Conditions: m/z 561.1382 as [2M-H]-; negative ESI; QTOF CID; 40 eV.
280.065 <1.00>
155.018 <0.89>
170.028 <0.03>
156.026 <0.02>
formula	C13H15NO4S
fragments	280.065 C13H14NO4S-, 170.028 C7H8NO2S-, 155.018 C7H7O2S-
smiles	C#CCCC(NS(=O)(=O)c1ccc(C)cc1)C(=O)O
